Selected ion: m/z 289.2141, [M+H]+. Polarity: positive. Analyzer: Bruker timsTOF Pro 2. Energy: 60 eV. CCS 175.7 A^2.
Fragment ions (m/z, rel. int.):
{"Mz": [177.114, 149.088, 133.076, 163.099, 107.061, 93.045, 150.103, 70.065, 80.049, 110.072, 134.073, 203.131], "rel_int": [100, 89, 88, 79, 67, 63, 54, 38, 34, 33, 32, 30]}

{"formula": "C15H24N6", "smiles": "c1nc(NC2CC2)cc(N2CCN(C3CCNC3)CC2)n1", "name": "N-cyclopropyl-6-[4-(pyrrolidin-3-yl)piperazin-1-yl]pyrimidin-4-amine"}
